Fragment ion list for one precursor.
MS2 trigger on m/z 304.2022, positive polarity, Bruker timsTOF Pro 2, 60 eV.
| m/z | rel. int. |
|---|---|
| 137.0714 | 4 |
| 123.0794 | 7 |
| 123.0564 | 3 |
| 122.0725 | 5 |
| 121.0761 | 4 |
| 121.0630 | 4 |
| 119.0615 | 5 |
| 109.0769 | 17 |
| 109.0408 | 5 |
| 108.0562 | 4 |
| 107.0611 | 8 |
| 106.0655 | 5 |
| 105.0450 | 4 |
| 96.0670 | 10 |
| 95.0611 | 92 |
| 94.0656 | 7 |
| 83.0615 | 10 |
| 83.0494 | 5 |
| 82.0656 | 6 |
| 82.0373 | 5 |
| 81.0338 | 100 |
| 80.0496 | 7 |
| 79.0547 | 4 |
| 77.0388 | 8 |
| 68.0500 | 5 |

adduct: [M+H]+
formula: C17H25N3O2
name: (2R,3S)-N-[4-(furan-2-yl)butan-2-yl]-2-(1-methyl-1H-pyrazol-4-yl)oxan-3-amine
smiles: CC(CCc1ccco1)NC1CCCOC1c1cnn(C)c1
